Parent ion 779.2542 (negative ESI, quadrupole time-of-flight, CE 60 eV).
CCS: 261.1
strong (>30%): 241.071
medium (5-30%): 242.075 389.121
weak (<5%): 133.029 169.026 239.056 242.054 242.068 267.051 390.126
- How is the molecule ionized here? [2M-H]-
- Exact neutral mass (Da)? 390.1304
- From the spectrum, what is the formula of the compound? C19H17F3N4O2
- Major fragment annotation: 241.071 C10H8F3N4-
- Resolved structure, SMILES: COc1ccccc1CC(=O)NC(c1cccc(C(F)(F)F)c1)c1nnc[nH]1
